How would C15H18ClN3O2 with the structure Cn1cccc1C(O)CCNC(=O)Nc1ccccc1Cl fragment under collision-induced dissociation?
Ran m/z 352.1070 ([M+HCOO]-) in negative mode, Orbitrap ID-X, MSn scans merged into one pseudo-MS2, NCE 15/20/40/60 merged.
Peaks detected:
ms2 <- data.frame(mz_values = c(41.0031, 41.9984, 44.0140, 44.9978, 66.0348, 90.0348, 122.0611, 126.0114, 179.0825, 306.1017),
  intensity_values = c(7, 65, 44, 14, 19, 7, 100, 36, 64, 22),
  ann = c("C2HO-", "CNO-", "CH2NO-", NA, "C4H4N-", "C6H4N-", "C7H8NO-", "C6H5ClN-", "C9H11N2O2-", "C15H17ClN3O2-"))
